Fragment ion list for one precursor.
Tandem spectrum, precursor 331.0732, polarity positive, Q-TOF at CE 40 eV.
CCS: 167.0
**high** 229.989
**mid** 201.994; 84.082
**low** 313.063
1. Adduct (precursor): [M+H]+
2. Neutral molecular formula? C14H13F3N2O2S
3. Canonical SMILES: O=C(c1cccc2sc(C(F)(F)F)nc12)N1CCCC1CO
